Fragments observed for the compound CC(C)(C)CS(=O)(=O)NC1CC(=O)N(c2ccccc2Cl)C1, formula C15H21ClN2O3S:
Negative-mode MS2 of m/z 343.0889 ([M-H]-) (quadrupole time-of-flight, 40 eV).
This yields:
- abundant (over 30%): 150.0597 [C5H12NO2S-] 190.0907 [C8H16NO2S-]
- less abundant (5 to 30%): 63.9631 [O2S-] 78.9744 [HNO2S-] 126.0116 [C6H5ClN-] 135.0489 [C5H11O2S-] 253.9928 301.0782 [C13H18ClN2O2S-]
- low abundance (up to 5%): 265.1022 [C13H17N2O2S-]
CCS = 182.6
